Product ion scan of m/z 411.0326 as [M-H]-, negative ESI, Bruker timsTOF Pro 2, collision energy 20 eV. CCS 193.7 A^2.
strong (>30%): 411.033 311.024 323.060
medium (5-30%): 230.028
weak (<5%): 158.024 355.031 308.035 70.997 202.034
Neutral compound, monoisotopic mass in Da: 412.0397
Which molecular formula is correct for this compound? C19H13ClN4O3S
Exercise: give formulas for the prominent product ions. 158.024 C9H4NO2-
What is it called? N-{2-[(3-chlorophenyl)carbamoyl]-1-benzofuran-3-yl}-4-methyl-1,2,3-thiadiazole-5-carboxamide
Structure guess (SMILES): Cc1nnsc1C(=O)Nc1c(C(=O)Nc2cccc(Cl)c2)oc2ccccc12
